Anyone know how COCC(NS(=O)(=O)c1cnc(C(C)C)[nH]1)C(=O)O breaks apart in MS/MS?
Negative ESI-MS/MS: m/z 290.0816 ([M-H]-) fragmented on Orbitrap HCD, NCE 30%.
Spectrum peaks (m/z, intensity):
# DOMINANT (> 30 %)
64.970 [HO2S-] 109.077 [C6H9N2-] 173.038 [C6H9N2O2S-] 214.065 [C8H12N3O2S-]
# INTERMEDIATE (5–30 %)
124.064 136.007 [C3H6NO3S-] 150.103 172.030 [C6H8N2O2S-]
